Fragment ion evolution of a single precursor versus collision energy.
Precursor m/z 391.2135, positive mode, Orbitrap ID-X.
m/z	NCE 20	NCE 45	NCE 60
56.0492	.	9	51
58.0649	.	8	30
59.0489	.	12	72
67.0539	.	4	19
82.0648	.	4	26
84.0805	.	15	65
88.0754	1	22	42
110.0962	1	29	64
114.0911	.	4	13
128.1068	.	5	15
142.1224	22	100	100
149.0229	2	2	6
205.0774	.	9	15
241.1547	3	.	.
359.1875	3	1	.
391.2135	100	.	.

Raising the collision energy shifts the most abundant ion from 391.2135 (C20H28FN4O3+) to 142.1224 (C8H16NO+).
adduct	[M+H]+
fragments	205.0774 C11H10FN2O+; 142.1224 C8H16NO+; 128.1068 C7H14NO+; 114.0911 C6H12NO+; 110.0962 C7H12N+; 88.0754 C4H10NO+; 84.0805 C5H10N+; 82.0648 C5H8N+
formula	C20H27FN4O3
smiles	C(CN1CCCC1CNC(=O)CCc1nc(-c2ccc(C)c(F)c2)no1)OC
